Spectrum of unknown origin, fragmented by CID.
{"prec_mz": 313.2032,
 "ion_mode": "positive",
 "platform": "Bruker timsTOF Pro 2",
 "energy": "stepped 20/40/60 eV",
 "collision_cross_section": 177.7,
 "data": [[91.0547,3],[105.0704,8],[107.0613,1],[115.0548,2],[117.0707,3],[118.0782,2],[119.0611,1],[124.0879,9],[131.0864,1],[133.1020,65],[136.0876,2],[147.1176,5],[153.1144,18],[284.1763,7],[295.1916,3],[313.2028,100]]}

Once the [M+H]+ adduct is accounted for, M = 313.2032 - 1.0073 = 312.1959 Da.
Formula: C18H24N4O, +2.9 ppm, RDBE 9 (one of 19 candidates at 10 ppm).
With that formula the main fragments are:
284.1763 C17H22N3O+, loss of CH3N
153.1144 C7H13N4+, loss of C11H12O
133.1020 C10H13+, loss of C8H12N4O
124.0879 C6H10N3+, loss of C12H15NO
117.0707 C9H9+, loss of C9H16N4O
105.0704 C8H9+, loss of C10H16N4O
91.0547 C7H7+, loss of C11H18N4O; benzyl/tropylium
Interpreted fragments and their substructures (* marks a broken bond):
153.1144 *Nc1cn[nH]c1C1CCNC1
133.1020 *Cc1c(C)cc(C)cc1C
117.0707 *c1c(C)cc(C)cc1C
Note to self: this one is Cc1cc(C)c(CC(=O)Nc2cn[nH]c2C2CCNC2)c(C)c1, C18H24N4O.
